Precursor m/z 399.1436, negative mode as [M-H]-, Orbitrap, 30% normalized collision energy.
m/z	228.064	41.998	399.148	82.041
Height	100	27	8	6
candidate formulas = C21H19F3N4O (-0.5 ppm), C21H27F3S2 (+0.6 ppm), C11H26ClN8O4P (+1.4 ppm); 66 CHNOPSFCl formulas within 5 ppm
formula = C21H19F3N4O
smiles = Cc1nc(C(NC(=O)C2CC2c2ccc(C(F)(F)F)cc2)c2ccccc2)n[nH]1
